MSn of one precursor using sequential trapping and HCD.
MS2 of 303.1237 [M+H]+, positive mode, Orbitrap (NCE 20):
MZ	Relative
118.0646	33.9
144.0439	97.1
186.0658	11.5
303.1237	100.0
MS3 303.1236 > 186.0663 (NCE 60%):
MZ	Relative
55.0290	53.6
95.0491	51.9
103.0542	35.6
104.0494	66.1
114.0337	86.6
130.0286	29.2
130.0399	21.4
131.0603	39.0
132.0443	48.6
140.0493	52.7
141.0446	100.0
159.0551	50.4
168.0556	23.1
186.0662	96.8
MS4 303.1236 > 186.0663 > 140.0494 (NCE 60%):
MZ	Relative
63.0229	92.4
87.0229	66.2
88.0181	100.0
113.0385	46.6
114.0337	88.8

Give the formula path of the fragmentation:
C18H15N4O+ -(C8H7N)-> C10H8N3O+ -(H2N2O)-> C10H6N+
FORMULA: C18H14N4O
SMILES: c1(C(=O)Nc2cn[nH]c2-c2ccccc2)ccc2[nH]ccc2c1
